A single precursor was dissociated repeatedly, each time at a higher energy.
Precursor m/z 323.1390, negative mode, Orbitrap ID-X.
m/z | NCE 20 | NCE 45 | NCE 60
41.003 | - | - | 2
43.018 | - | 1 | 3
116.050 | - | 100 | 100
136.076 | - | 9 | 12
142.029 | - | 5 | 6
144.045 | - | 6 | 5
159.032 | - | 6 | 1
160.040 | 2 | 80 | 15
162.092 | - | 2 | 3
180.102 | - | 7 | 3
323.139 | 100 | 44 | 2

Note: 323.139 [C19H19N2O3-] is the top peak at low CE, replaced by 116.050 [C8H6N-] once the energy is high.
What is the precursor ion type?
[M-H]-
Major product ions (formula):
160.040 C9H6NO2-, 136.076 C8H10NO-, 116.050 C8H6N-
Empirical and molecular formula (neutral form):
C19H20N2O3
Which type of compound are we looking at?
Indolecarboxylic acids and derivatives
Please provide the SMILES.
O=C(OC1CC2CC3CC(C1)N2CC3=O)c1c[nH]c2ccccc12
What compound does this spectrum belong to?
dolasetron
